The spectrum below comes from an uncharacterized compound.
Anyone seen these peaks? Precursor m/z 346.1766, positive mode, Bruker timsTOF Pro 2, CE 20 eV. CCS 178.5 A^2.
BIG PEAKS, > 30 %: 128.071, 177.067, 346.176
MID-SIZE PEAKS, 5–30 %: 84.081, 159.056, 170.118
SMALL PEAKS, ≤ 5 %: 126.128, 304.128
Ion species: [M+H]+. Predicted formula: C18H23N3O4. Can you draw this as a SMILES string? Cc1cccc2nc(C(=O)OC3CCN(C(=O)OC(C)C)CC3)cn12.
